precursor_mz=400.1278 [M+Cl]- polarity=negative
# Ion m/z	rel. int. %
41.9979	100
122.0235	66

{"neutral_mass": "365.1587", "candidate_formulas": "C17H23N3O6 (-0.8 ppm), C20H28ClNOS (+1.1 ppm), C18H21F6N (+1.6 ppm), C17H29ClFNO2S (-2.1 ppm), C15H28ClF4NS (+4.6 ppm); 33 CHNOPSFCl formulas within 5 ppm", "formula": "C17H23N3O6", "fragments": "41.9979 CNO-", "rdbe": "8", "smiles": "COC(=O)C(CC(C)C)NC(=O)CCNC(=O)c1ccc([N+](=O)[O-])cc1", "instrument": "Orbitrap ID-X", "collision_energy": "NCE 60"}
